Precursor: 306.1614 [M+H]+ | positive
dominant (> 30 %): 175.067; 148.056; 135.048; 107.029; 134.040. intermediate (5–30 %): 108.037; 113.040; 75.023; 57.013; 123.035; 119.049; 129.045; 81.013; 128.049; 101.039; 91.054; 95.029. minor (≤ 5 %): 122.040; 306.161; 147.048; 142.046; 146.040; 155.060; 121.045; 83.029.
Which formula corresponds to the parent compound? C16H20FN3O2. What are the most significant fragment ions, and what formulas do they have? 175.067 C10H8FN2+, 128.049 C9H6N+, 95.029 C6H4F+, 75.023 C6H3+. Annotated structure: OCCC1COCCN1Cc1ccn(-c2cccc(F)c2)n1. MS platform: Orbitrap ID-X, MSn scans merged into one pseudo-MS2. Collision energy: merged NCE 20/30/40/60.
